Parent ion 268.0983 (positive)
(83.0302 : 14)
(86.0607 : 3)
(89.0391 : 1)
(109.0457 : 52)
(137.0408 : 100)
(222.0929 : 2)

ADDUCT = [M+H]+
NEUTRAL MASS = 267.0907
FORMULA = C13H14FNO4
DIAGNOSTIC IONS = 109.0457 = fluorobenzyl
GROUPS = carboxylic acid, amide, benzene ring, morpholine, aryl fluoride
NAME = 4-(3-fluoro-4-methylbenzoyl)morpholine-3-carboxylic acid
SMILES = Cc1ccc(C(=O)N2CCOCC2C(=O)O)cc1F
INSTRUMENT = Bruker timsTOF Pro 2
COLLISION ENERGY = 20/40/60 eV combined
CCS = 157.1
